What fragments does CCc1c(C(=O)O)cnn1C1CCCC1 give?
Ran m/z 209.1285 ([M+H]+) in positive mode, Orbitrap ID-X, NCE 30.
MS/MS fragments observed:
41.0384 22 C3H5+
69.0444 61 C3H5N2+
69.0695 266 C5H9+
97.0757 106 C5H9N2+
123.0549 22 C6H7N2O+
141.0655 999 C6H9N2O2+
209.1283 29 C11H17N2O2+
